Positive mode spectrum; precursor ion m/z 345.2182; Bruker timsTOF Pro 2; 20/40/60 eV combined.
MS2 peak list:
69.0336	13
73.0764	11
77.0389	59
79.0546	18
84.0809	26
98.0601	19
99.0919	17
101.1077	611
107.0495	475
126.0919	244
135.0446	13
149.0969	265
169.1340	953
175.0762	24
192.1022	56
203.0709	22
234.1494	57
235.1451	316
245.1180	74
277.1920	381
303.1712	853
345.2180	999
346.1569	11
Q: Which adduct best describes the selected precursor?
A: [M+H]+
Q: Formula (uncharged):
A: C20H28N2O3
Q: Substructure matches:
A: amide; benzene ring
Q: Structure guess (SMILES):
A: CC(C)Oc1cccc(CC(=O)N2CCCN(C(=O)C3CC3)CC2)c1
Q: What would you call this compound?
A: 1-(4-cyclopropanecarbonyl-1,4-diazepan-1-yl)-2-[3-(propan-2-yloxy)phenyl]ethan-1-one
